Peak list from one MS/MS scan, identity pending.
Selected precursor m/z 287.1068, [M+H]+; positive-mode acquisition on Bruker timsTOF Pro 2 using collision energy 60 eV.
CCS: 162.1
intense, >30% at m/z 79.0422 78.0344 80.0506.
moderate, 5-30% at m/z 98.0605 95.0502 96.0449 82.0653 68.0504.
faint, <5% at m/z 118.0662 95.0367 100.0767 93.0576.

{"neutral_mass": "286.0987", "precursor_ion": "C12H19N2O4S+", "fragments": "98.0605 C5H8NO+; 95.0502 C6H7O+; 80.0506 C5H6N+; 79.0422 C5H5N+; 78.0344 C5H4N+", "formula": "C12H18N2O4S", "rdbe": "5", "groups": "methoxy; sulfonamide; pyridine; pyrrolidine", "smiles": "COCC1CC(OC)CN1S(=O)(=O)c1cccnc1"}
